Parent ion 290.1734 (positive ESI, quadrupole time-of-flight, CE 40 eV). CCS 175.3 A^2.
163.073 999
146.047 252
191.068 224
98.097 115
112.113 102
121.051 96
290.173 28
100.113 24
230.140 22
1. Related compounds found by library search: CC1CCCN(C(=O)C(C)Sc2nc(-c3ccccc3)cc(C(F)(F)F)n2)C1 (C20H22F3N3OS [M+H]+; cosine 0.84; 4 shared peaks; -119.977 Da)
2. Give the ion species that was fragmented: [M+H]+
3. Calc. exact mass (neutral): 289.1651
4. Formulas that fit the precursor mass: C13H19N7O (+3.5 ppm), C15H25F2NS (-5.0 ppm), C12H23N3O5 (+8.1 ppm); 15 CHNOPSFCl formulas within 10 ppm
5. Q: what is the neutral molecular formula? C13H19N7O
6. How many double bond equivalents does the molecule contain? 8
7. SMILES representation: CC1CCN(C(=O)Cn2cnc3c(N)nc(N)nc32)CC1
8. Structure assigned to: 2-(2,6-diamino-9H-purin-9-yl)-1-(4-methylpiperidin-1-yl)ethan-1-one
